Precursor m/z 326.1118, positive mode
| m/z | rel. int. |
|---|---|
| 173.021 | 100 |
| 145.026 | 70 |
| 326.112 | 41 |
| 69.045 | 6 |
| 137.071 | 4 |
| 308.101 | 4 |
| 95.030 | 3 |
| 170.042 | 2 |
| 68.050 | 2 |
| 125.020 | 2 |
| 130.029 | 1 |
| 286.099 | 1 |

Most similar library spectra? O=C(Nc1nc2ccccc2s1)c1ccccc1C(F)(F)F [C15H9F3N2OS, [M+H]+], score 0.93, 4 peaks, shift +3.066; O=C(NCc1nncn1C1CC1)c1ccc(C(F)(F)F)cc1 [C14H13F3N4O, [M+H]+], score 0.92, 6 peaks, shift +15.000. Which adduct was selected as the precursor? [M+H]+. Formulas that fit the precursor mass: C10H17F6N3S (-0.7 ppm), C9H20Cl2F3N5 (-0.8 ppm), C15H14F3N3O2 (+2.2 ppm), C10H17F2N5O3S (+7.7 ppm); 59 CHNOPSFCl formulas within 10 ppm. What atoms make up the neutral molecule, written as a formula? C15H14F3N3O2. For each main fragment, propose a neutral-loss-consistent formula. 173.021 C8H4F3O+; 145.026 C7H4F3+; 69.045 C3H5N2+. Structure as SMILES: O=C(NC1CC(O)C1n1cccn1)c1ccccc1C(F)(F)F. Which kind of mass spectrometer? Bruker timsTOF Pro 2. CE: 20/40/60 eV combined. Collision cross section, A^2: 163.6.
